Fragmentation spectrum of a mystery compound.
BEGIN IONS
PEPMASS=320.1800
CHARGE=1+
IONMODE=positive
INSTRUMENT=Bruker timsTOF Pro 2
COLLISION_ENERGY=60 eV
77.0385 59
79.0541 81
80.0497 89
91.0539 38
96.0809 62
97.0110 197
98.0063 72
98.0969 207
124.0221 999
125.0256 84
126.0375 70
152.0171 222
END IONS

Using [M+H]+, the arithmetic 320.1800 - 1.0073 gives 319.1727 Da for M.
25 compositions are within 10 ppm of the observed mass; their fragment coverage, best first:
C17H25N3OS +2.8 ppm, 96%
C14H26FN3O2S -0.8 ppm, 90%
C10H22FN9S +7.6 ppm, 90%
C15H30NO2PS -2.4 ppm, 86%
C14H29N3OS2 -7.8 ppm, 36%
The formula C17H25N3OS best accounts for the observed fragments, at +2.8 ppm and RDBE 7.
Formulas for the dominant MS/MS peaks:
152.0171 C7H6NOS+, loss of C10H20N2
126.0375 C6H8NS+, loss of C11H18N2O
124.0221 C6H6NS+, loss of C11H20N2O
98.0969 C6H12N+, loss of C11H14N2OS
98.0063 C4H4NS+, loss of C13H22N2O
96.0809 C6H10N+, loss of C11H16N2OS
80.0497 C5H6N+, loss of C12H20N2OS
79.0541 C6H7+, loss of C11H19N3OS
77.0385 C6H5+, loss of C11H21N3OS
Fragment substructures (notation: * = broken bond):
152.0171 *C(=O)c1cnc(C2CC2)s1
126.0375 *c1cnc(C2CC2)s1
124.0221 *c1cnc(C2CC2)s1
98.0969 *C1CCCN1CC
Assigned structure CCN1CCCC1C1CCCN1C(=O)c1cnc(C2CC2)s1; molecular formula C17H25N3OS.
